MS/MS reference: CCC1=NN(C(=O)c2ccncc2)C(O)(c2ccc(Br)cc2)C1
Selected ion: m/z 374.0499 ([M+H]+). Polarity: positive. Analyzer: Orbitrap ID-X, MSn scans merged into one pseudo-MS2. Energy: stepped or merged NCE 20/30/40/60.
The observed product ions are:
Tall:
76.031 [C6H4+]	121.039 [C6H5N2O+]	176.082 [C9H10N3O+]	182.944 [C7H4BrO+]	182.955	374.050 [C17H17BrN3O2+]
Medium:
78.034 [C5H4N+]	172.960
